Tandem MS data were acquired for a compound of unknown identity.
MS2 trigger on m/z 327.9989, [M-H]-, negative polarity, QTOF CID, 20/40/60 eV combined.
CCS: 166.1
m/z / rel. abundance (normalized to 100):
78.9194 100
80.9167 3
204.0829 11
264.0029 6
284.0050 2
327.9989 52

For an [M-H]- ion, the uncharged species has mass 327.9989 + 1.0073 = 329.0062 Da.
The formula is C13H13BrFNO3 (-0.3 ppm, RDBE 7).
Top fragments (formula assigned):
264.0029 C12H11BrNO-, loss of CHFO2
204.0829 C12H11FNO-, loss of CHBrO2
78.9194 Br-, loss of C13H12FNO3; bromide
Interpreted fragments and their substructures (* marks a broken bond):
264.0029 *c1cc(Br)cc(C(=O)N2CCCCC2*)c1
204.0829 *c1cc(F)cc(C(=O)N2CCCCC2*)c1
Thus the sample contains 1-(3-bromo-5-fluorobenzoyl)piperidine-2-carboxylic acid (C13H13BrFNO3), drawn as Brc1cc(F)cc(C(=O)N2CCCCC2C(=O)O)c1.
